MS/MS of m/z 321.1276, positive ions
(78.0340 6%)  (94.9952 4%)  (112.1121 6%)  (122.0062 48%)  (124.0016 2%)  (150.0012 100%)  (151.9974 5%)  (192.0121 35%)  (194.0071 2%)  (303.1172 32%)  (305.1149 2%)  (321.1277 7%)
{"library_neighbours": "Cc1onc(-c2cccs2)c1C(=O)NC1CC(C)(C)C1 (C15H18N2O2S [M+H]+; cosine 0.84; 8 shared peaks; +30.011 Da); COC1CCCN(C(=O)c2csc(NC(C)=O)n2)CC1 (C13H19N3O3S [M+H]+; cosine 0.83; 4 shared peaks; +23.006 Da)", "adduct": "[M+H]+", "formula": "C16H20N2O3S", "fragments": "303.1172 C16H19N2O2S+; 192.0121 C9H6NO2S+; 150.0012 C7H4NOS+; 122.0062 C6H4NS+; 112.1121 C7H14N+; 78.0340 C5H4N+", "rdbe": "8", "smiles": "Cc1onc(-c2cccs2)c1C(=O)N1CCC(C(C)(C)O)C1", "name": "2-{1-[5-methyl-3-(thiophen-2-yl)-1,2-oxazole-4-carbonyl]pyrrolidin-3-yl}propan-2-ol", "instrument": "Bruker timsTOF Pro 2", "collision_energy": "20/40/60 eV combined", "ccs": "171.8"}
